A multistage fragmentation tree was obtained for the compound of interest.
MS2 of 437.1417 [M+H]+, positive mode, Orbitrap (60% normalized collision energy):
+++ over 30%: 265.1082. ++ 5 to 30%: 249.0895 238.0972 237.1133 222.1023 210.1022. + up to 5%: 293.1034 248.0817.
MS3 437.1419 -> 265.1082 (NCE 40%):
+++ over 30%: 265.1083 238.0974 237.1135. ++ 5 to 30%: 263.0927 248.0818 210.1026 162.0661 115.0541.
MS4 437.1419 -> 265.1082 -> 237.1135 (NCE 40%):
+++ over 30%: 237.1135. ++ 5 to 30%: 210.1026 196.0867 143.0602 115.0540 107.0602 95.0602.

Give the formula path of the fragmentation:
C23H19F2N4O3+ -(C8H6F2O2)-> C15H13N4O+ -(CO)-> C14H13N4+
formula: C23H18F2N4O3
name: 6-[2-(3,4-difluorophenoxy)acetyl]-2-phenyl-5,6,7,8-tetrahydropyrazolo[1,5-a]pyrido[3,4-d]pyrimidin-9(1H)-one
smiles: O=C(COc1ccc(F)c(F)c1)N1CCc2c(nc3cc(-c4ccccc4)[nH]n3c2=O)C1
